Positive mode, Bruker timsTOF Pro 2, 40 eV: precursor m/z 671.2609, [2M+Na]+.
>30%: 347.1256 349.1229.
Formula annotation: C15H21ClN4O2
